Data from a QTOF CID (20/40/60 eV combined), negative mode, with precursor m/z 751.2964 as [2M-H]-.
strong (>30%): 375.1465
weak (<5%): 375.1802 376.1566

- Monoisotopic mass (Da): 376.1535
- Formula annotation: C21H20N4O3
- Precursor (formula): C42H39N8O6-
